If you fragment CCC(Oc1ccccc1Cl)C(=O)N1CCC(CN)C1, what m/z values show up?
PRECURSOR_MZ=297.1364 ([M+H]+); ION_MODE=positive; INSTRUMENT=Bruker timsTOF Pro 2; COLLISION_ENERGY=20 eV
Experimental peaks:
297.1372 = 100 <C15H22ClN2O2+>; 170.1423 = 35 <C9H18N2O+>; 169.1344 = 14 <C9H17N2O+>; 169.0423 = 8 <C9H10ClO+>; 155.1188 = 15 <C8H15N2O+>; 141.1396 = 5 <C8H17N2+>; 127.0874 = 24 <C6H11N2O+>; 101.1084 = 7 <C5H13N2+>
